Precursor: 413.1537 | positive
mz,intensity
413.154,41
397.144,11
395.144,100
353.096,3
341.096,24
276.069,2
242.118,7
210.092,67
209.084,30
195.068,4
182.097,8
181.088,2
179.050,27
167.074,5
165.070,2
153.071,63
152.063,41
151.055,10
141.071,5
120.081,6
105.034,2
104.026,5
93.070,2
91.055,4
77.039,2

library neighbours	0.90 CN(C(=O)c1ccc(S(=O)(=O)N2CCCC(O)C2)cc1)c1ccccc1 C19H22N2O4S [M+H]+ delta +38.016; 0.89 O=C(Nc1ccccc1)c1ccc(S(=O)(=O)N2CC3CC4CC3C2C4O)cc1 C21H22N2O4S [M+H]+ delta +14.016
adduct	[M+H]+
formula	C22H24N2O4S
diagnostic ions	77.039 = phenyl
smiles	CN(C(=O)c1ccc(S(=O)(=O)N2CC3CC4CC3C2C4O)cc1)c1ccccc1
instrument	Bruker timsTOF Pro 2
collision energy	20/40/60 eV combined
ccs	197.9
